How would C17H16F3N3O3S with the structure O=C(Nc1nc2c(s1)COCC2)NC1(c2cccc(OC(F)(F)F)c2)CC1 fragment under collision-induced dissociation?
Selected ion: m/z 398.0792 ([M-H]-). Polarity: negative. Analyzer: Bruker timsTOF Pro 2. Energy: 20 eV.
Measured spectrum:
**MAJOR (over 30%)** 125.018 / 155.028 / 368.069 / 398.080
Collision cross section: 195.7
